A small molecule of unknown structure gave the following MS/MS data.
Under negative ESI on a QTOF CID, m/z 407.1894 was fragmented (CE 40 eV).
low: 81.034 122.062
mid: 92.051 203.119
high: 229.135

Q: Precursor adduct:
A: [M-H]-
Q: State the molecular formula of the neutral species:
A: C23H25FN4O2
Q: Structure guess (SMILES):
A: Cc1ccc(-c2noc(C(C)N3CCCC(C(=O)Nc4ccccc4)C3)n2)cc1F
